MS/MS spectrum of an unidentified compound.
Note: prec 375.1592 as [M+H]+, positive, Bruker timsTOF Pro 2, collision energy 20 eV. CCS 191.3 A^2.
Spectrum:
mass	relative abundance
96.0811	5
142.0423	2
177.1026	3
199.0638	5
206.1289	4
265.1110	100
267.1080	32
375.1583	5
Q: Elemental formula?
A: C19H23ClN4O2
Q: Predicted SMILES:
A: Cc1ccc(NC(=O)CNC2(c3noc(C4CC4)n3)CCCC2)cc1Cl
